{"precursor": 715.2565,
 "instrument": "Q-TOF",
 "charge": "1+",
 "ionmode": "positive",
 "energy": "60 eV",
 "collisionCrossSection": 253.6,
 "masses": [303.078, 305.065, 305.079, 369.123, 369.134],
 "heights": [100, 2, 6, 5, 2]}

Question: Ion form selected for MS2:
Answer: [2M+Na]+
Question: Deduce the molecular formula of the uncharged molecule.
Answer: C18H22N2O3S
Question: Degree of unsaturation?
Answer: 9
Question: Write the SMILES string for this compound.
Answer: Cc1ccc(NC(=O)C2CC3C=CC2C3)cc1N1CCCS1(=O)=O
